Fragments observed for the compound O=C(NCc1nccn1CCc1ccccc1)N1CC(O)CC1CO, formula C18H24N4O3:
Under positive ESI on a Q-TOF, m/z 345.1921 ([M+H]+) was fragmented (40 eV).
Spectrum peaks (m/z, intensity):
strong (>30%): 105.0703 185.1082 228.1140
medium (5-30%): 118.0870
weak (<5%): 77.0389 79.0544 100.0762 103.0549
